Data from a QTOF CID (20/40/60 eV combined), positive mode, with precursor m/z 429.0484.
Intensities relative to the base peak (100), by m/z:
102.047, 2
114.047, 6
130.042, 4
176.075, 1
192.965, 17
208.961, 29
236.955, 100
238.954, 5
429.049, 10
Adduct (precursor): [M+H]+
What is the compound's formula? C17H21BrN2O4S
Proposed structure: c1c(Br)ccc2c1C=C(C(=O)NC1CCN(S(=O)(=O)CC)CC1)CO2
